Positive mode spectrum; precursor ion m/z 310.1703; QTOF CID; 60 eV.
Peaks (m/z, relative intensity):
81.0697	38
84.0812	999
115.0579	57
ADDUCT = [M+H]+
FORMULA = C14H23N5OS
FRAGMENTS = 115.0579 C6H11S+; 84.0812 C5H10N+; 81.0697 C6H9+
DIAGNOSTIC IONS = 84.0812 = tetrahydropyridinium (piperidine type)
SMILES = CC1(CNC(=O)c2ncn(C3CCCNC3)n2)CCCS1
